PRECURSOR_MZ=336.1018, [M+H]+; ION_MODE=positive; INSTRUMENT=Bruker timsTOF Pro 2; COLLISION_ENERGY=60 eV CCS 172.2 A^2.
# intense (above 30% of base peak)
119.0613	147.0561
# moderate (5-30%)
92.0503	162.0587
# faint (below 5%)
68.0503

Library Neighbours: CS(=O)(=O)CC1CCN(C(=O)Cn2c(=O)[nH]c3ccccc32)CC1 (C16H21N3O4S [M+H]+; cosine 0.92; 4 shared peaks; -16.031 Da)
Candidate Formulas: C8H23ClN5O3PS (-0.8 ppm), C15H15ClFN5O (-1.2 ppm), C15H17N3O4S (+1.6 ppm), C15H20ClF2NOS (+6.9 ppm); 75 CHNOPSFCl formulas within 10 ppm
Formula: C15H17N3O4S
Precursor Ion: C15H18N3O4S+
Smiles: O=C(Cn1c(=O)[nH]c2ccccc21)N1CC2CCS(=O)(=O)C2C1
